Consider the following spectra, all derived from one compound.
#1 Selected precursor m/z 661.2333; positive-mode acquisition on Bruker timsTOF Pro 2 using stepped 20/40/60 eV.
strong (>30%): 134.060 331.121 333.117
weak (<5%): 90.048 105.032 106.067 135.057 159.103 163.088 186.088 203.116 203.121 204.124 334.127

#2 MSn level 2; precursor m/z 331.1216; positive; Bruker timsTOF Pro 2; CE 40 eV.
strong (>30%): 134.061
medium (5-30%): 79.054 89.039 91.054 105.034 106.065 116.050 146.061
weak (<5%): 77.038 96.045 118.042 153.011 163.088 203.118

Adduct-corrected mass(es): 330.1130 from 661.2333 as [2M+H]+, 330.1143 from 331.1216 as [M+H]+.
Q: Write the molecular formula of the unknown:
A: C18H19ClN2O2
Q: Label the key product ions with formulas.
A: from the [M+H]+ precursor, 146.061 C9H8NO+; 134.061 C8H8NO+; 106.065 C7H8N+; 105.034 C7H5O+; 89.039 C7H5+
Q: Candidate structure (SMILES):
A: NCc1ccc(C(=O)N2CCC(Oc3ccccc3Cl)C2)cc1
